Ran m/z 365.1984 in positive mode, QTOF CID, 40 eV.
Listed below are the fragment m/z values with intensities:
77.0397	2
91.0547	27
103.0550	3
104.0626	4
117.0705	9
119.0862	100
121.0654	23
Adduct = [M+H]+
Formula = C21H24N4O2
Smiles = CCc1ccc(Cn2nnc(C(=O)NCc3cccc(OC)c3)c2C)cc1
